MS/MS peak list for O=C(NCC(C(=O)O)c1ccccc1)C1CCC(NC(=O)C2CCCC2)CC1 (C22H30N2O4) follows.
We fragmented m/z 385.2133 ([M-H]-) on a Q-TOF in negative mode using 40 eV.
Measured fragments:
mz|Abundance|ion
112.077|5|C6H10NO-
219.150|100|C13H19N2O-
237.161|42|C13H21N2O2-
CCS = 197.1
